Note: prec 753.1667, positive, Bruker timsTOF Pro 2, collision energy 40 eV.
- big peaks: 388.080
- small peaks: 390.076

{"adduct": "[2M+Na]+", "formula": "C18H17F2NO3S"}
